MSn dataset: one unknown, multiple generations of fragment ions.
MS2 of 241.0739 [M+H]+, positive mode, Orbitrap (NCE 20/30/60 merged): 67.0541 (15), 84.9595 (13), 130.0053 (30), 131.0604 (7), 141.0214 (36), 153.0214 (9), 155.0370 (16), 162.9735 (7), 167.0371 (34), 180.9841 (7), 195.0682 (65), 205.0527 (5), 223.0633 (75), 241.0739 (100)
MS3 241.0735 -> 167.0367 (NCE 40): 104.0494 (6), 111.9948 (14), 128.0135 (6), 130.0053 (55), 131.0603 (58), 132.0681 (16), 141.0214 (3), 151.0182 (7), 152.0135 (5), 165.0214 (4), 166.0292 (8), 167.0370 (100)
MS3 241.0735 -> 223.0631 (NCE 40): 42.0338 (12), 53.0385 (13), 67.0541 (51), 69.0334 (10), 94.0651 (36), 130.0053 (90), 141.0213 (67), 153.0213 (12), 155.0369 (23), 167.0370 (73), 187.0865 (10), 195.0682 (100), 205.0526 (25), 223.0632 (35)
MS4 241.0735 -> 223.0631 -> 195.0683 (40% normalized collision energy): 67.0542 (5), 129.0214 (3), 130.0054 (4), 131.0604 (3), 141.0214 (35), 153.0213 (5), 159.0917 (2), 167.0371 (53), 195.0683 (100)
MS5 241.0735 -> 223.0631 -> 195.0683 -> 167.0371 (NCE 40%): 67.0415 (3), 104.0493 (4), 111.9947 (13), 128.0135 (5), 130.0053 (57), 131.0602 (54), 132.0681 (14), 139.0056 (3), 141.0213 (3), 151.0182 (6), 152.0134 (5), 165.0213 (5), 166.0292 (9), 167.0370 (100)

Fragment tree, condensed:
C11H14ClN2O2+ -(C3H6O2)-> C8H8ClN2+
C11H14ClN2O2+ -(H2O)-> C11H12ClN2O+ -(CO)-> C10H12ClN2+ -(C2H4)-> C8H8ClN2+
1. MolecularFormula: C11H13ClN2O2
2. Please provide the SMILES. O=C(O)C1CCCN(c2ncccc2Cl)C1
